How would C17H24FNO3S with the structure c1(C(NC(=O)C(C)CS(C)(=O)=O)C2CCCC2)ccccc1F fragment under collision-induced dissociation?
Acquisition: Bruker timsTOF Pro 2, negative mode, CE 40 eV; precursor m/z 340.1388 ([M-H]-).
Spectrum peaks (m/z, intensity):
63.963 322 O2S-
78.987 999 CH3O2S-
146.028 86 C5H8NO2S-
Collision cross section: 179.0
